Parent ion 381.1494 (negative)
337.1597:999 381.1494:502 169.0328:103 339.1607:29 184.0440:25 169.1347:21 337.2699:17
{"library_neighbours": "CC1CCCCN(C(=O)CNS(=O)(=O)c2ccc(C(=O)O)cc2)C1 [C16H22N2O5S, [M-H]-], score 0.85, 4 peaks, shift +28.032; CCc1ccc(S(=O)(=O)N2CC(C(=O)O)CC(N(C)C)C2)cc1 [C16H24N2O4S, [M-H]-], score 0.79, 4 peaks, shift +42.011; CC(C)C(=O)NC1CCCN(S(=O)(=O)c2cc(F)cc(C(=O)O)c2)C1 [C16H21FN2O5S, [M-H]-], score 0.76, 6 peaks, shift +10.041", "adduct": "[M-H]-", "neutral_mass": "382.1562", "candidate_formulas": "C18H26N2O5S (+1.1 ppm), C13H27ClN6O3S (+3.4 ppm), C10H23ClN10O4 (-6.7 ppm); 105 CHNOPSFCl formulas within 10 ppm", "formula": "C18H26N2O5S", "fragments": "337.1597 C17H25N2O3S-, 169.0328 C8H9O2S-", "smiles": "Cc1ccc(S(=O)(=O)N2CCCC(NC(=O)C(C)C)C2)c(C)c1C(=O)O", "instrument": "Bruker timsTOF Pro 2", "collision_energy": "20 eV", "ccs": "183.7"}
